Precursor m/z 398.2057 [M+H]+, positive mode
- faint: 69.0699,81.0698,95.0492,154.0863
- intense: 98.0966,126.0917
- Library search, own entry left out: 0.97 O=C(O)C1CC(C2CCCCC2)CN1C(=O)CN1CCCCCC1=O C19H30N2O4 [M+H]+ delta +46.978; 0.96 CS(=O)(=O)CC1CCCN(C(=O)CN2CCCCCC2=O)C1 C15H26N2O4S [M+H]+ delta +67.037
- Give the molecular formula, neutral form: C20H26F3N3O2
- Structure, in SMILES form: O=C(CN1CCCCCC1=O)Nc1cc(C(F)(F)F)ccc1N1CCCCC1
- Instrument: Bruker timsTOF Pro 2
- Collision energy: 60 eV
- Collision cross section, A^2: 191.1
